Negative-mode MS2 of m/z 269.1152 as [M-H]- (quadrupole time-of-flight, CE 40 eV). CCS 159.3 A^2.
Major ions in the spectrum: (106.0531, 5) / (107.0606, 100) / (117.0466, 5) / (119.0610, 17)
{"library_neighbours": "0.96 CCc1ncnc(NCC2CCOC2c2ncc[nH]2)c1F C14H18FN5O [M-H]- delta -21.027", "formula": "C13H14N6O", "fragments": "119.0610 C7H7N2-, 117.0466 C7H5N2-, 107.0606 C6H7N2-, 106.0531 C6H6N2-", "groups": "nitrile; imidazole", "smiles": "N#Cc1nccnc1NCC1CCOC1c1ncc[nH]1"}
